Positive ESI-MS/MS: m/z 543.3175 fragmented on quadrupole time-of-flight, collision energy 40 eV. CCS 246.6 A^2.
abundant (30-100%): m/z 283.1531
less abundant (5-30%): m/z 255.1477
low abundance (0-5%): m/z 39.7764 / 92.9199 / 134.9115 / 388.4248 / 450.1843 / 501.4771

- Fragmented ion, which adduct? [2M+Na]+
- Neutral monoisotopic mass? 260.1637
- Molecular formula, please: C14H20N4O
- Key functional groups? amide
- Deduced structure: O=C(C1CCc2[nH]nnc2C1)N1CC(C2CCC2)C1
